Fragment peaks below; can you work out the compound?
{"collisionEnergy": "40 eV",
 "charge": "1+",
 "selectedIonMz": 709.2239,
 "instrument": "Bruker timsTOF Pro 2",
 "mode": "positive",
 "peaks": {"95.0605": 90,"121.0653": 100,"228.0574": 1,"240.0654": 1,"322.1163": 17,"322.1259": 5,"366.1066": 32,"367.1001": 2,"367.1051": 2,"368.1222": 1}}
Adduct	[2M+Na]+
Neutral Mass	343.1168
Fragments	366.1066 C17H17N3NaO5+, 322.1163 C16H17N3NaO3+, 121.0653 C8H9O+, 95.0605 C5H7N2+
Formula	C17H17N3O5
Smiles	COc1ccc(OC)c(-c2cc(C(=O)OCc3cnn(C)c3)no2)c1
